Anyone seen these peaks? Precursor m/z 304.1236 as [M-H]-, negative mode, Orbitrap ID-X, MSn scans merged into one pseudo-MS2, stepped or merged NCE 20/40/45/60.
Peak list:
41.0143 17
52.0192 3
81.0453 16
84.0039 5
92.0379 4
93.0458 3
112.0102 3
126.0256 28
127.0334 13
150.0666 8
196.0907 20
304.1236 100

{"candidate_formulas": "C14H19N5OS (-0.5 ppm), C14H25ClNO2P (-0.9 ppm), C15H25Cl2NO (-1.5 ppm), C8H22Cl2FN7 (+3.6 ppm); 14 CHNOPSFCl formulas within 5 ppm", "formula": "C14H19N5OS", "fragments": "196.0907 C9H14N3S-; 150.0666 C7H8N3O-; 127.0334 C5H7N2S-; 126.0256 C5H6N2S-; 92.0379 C5H4N2-; 81.0453 C4H5N2-", "smiles": "C1CN(c2nc(C)c(C)s2)CCN1C(=O)c1cn[nH]c1C"}
